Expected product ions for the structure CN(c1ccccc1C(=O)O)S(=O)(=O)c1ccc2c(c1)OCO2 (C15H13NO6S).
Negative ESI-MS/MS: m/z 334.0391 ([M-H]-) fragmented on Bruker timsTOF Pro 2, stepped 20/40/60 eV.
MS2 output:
+++ >30% | 106.067 [C7H8N-], 181.054, 184.991 [C7H5O4S-], 226.087, 290.050 [C14H12NO4S-]
++ 5-30% | 91.019 [C6H3O-], 121.029 [C7H5O2-], 166.065, 170.028 [C7H8NO2S-], 196.077, 260.039 [C13H10NO3S-], 334.041 [C15H12NO6S-]
+ <5% | 153.058, 167.052, 169.065, 194.061, 234.023
Ion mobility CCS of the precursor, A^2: 166.5
